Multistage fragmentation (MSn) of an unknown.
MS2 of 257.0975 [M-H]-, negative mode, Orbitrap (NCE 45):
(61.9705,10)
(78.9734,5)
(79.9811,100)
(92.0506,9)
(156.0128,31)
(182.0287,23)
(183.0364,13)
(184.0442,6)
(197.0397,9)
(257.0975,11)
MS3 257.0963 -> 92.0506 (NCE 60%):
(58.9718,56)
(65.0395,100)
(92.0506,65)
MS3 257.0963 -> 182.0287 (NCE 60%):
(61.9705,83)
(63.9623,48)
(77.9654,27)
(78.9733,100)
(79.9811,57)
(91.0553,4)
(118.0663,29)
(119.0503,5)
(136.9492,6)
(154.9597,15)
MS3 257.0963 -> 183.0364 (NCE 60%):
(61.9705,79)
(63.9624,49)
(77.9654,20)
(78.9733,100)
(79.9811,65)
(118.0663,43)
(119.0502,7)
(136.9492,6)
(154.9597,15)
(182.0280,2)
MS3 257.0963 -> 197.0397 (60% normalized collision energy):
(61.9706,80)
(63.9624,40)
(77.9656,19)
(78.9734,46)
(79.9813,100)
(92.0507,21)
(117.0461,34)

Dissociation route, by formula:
C11H17N2O3S- -(C3H9NO)-> C8H8NO2S-
C11H17N2O3S- -(C3H8NO)-> C8H9NO2S-
C11H17N2O3S- -(C3H8O)-> C8H9N2O2S-
- Provide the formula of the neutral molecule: C11H18N2O3S
- Suggested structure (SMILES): CC(O)CNC(C)c1cccc(S(N)(=O)=O)c1
